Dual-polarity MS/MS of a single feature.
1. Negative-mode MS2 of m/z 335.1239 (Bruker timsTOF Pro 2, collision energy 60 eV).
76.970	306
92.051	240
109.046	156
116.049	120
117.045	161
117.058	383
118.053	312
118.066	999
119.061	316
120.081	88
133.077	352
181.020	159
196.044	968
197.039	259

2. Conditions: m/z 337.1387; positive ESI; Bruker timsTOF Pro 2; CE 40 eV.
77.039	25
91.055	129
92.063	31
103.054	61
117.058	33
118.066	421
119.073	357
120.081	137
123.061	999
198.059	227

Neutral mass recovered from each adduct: 336.1312 from 335.1239 as [M-H]-; 336.1314 from 337.1387 as [M+H]+.
Question: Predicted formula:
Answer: C17H21FN2O2S
Question: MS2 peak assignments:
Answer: from the [M-H]- precursor, 196.044 C9H10NO2S-, 133.077 C8H9N2-, 118.066 C8H8N-, 117.058 C8H7N-, 76.970 CHO2S-
Question: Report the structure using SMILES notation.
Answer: c1(C(C)NCc2ccc(F)cc2C)cccc(NS(C)(=O)=O)c1
